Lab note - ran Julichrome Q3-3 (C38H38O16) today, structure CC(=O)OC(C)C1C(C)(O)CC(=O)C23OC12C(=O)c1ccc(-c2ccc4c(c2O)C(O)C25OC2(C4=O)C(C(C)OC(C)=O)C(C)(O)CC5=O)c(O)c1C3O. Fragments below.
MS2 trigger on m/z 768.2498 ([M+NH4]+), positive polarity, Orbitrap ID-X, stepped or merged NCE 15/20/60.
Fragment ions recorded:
197.0598 (27, C13H9O2+), 313.0860 (20), 341.0833 (18), 377.1182 (19), 551.1345 (100), 595.1611 (81, C34H27O10+), 611.1573 (32, C34H27O11+), 655.1823 (71, C36H31O12+), 715.2020 (84, C38H35O14+), 733.2117 (35, C38H37O15+)
